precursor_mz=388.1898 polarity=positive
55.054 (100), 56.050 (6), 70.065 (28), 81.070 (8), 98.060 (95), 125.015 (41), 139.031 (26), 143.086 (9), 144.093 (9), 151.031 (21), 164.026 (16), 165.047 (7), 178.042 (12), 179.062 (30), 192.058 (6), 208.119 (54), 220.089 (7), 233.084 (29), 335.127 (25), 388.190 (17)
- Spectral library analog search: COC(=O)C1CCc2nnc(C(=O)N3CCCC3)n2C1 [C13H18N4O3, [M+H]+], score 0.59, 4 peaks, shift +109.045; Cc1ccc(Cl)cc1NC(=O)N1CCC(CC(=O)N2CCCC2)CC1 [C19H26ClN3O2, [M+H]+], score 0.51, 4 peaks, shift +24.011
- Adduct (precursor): [M+H]+
- Theoretical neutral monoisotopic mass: 387.1826
- Possible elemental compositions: C20H26ClN5O (-0.2 ppm), C15H31FNO7P (+0.8 ppm), C18H30NO6P (+3.7 ppm); 41 CHNOPSFCl formulas within 5 ppm
- Which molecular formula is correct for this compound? C20H26ClN5O
- Which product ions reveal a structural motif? 125.015 = chlorobenzyl, 70.065 = pyrrolinium (proline/pyrrolidine immonium)
- Putative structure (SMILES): c1(Cl)cccc(C2(C)CCN(c3nnc(C(=O)N4CCCC4)n3C)CC2)c1
- MS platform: Orbitrap ID-X
- Which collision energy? NCE 60
